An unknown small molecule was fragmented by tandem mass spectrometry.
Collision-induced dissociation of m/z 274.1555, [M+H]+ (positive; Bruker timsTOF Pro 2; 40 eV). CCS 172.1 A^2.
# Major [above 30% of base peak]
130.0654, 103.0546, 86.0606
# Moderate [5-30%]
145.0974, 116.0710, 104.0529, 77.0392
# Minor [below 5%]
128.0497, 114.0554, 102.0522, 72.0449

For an [M+H]+ ion, the uncharged species has mass 274.1555 - 1.0073 = 273.1482 Da.
Within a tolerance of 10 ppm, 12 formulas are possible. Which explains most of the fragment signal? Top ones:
C8H19N9S -0.7 ppm, 31%
C15H19N3O2 +1.8 ppm, 96%
C12H20FN3O3 -2.4 ppm, 37%
C13H24NO3P -4.2 ppm, 34%
C8H16FN9O +7.5 ppm, 90%
On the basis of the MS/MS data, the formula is C15H19N3O2 (+1.8 ppm; 8 rings and double bonds).
Fragment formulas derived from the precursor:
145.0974 C6H13N2O2+, loss of C9H7N
130.0654 C9H8N+, loss of C6H12N2O2
103.0546 C8H7+, loss of C7H13N3O2
86.0606 C4H8NO+, loss of C11H12N2O
77.0392 C6H5+, loss of C9H15N3O2; phenyl
Observed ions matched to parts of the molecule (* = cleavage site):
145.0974 *N1CCOC(C(=O)NC)C1
130.0654 *C(C)c1cccc(C#N)c1
103.0546 *c1cccc(C(*)C)c1
77.0392 *c1cccc(*)c1
Our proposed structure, CNC(=O)C1CN(C(C)c2cccc(C#N)c2)CCO1, matches the formula C15H19N3O2.
